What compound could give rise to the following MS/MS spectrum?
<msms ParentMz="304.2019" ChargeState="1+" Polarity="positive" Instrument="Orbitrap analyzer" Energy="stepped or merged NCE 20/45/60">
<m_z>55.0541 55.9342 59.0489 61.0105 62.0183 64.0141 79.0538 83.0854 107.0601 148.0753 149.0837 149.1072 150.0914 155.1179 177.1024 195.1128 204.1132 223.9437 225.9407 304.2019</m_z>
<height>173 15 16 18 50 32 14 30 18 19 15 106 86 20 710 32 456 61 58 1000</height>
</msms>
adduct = [M+H-H2O]+
formula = C17H27N3O3
groups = amide; alcohol
smiles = CCC(C)C(CO)NC(=O)Cn1nc2c(cc1=O)CCCCC2
